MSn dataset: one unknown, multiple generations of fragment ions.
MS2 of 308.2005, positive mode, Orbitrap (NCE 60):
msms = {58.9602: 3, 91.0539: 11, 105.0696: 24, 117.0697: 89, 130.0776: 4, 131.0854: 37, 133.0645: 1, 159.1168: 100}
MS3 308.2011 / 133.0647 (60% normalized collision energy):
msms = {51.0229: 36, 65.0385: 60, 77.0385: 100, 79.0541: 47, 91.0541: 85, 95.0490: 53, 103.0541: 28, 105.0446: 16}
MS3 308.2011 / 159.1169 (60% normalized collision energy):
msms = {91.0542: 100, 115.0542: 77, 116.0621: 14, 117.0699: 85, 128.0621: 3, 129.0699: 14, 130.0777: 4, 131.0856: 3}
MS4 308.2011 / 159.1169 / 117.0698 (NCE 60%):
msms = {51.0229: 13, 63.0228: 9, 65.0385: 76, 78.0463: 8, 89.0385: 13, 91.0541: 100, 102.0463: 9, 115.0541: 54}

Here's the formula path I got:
C21H26NO+, minus C12H17N gives C9H9O+
C21H26NO+, minus C9H11NO gives C12H15+, minus C3H6 gives C9H9+
adduct	[M+H]+
formula	C21H25NO
smiles	CC(NC(=O)CCc1ccccc1)c1ccc2c(c1)CCCC2
